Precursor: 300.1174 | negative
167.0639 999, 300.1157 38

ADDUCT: [M-H]-
NEUTRAL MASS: 301.1249
FORMULA: C16H19N3OS
RDBE: 9
SMILES: Cc1ccc(NC(=O)Nc2nc3c(s2)CC(C)CC3)cc1
INSTRUMENT: Orbitrap ID-X
COLLISION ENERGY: NCE 20
